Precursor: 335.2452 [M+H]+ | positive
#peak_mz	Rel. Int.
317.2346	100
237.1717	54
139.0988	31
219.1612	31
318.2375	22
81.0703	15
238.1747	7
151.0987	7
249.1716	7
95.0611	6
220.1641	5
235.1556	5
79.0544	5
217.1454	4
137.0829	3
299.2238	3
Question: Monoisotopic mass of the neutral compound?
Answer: 334.2369
Question: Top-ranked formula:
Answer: C18H30N4O2
Question: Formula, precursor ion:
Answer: C18H31N4O2+
Question: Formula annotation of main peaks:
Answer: 317.2346 C18H29N4O+, 237.1717 C12H21N4O+, 219.1612 C12H19N4+, 139.0988 C6H11N4+, 81.0703 C6H9+
Question: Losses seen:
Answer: H2O (water) to 317.2346
Question: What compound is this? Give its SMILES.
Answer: CN(CC1(O)CCCC1)c1cc(N(C)CC2(O)CCCC2)ncn1
Question: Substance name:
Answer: 1-{[(6-{[(1-hydroxycyclopentyl)methyl](methyl)amino}pyrimidin-4-yl)(methyl)amino]methyl}cyclopentan-1-ol
Question: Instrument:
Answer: Bruker timsTOF Pro 2
Question: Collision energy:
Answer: 40 eV
Question: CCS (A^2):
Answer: 186.6
